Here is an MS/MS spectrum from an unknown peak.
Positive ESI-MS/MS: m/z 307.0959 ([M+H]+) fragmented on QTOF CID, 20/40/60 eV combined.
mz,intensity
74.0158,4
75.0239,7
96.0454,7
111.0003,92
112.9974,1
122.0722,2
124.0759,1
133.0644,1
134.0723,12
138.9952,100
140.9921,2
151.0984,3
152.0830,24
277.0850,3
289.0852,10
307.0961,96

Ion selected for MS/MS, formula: C14H16ClN4O2+. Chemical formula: C14H15ClN4O2. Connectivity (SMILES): O=C(NCc1nnc(C2CCCO2)[nH]1)c1cccc(Cl)c1.
